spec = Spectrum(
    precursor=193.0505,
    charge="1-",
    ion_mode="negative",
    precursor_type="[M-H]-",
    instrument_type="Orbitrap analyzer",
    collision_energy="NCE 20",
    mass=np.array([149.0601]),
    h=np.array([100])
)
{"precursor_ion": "C10H9O4-", "neutral_losses": "CO2 (carbon dioxide) to 149.0601", "formula": "C10H10O4", "smiles": "O=C(O)C1COc2c(O)cccc2C1"}
